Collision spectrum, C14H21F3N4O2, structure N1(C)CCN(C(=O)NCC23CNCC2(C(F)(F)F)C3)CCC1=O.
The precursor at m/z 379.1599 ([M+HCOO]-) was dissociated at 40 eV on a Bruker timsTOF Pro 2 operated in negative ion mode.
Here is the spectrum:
Ion m/z, RA, ion
84.0463, 24, C4H6NO-
139.0671, 100, C7H8FN2-
159.0734, 64, C7H9F2N2-
185.0525, 55, 
191.0383, 52, 
228.0960, 29, 
313.1491, 51, 
333.1553, 15, C14H20F3N4O2-
